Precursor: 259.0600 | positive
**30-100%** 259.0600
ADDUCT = [M+H]+
FORMULA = C14H10O5
INSTRUMENT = Orbitrap ID-X
COLLISION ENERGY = NCE 20
